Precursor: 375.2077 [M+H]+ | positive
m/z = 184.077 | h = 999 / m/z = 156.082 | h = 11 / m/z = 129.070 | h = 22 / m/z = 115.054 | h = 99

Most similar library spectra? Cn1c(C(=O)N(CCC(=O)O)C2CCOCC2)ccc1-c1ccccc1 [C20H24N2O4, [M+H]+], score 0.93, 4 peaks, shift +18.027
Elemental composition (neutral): C24H26N2O2
Precursor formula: C24H27N2O2+
What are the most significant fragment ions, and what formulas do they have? 184.077 C12H10NO+; 115.054 C9H7+
Calc. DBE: 13
In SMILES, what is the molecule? Cn1c(C(=O)NCC2(c3ccccc3)CCOCC2)ccc1-c1ccccc1
Instrument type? Bruker timsTOF Pro 2
Collision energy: 40 eV
Collision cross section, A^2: 195.6
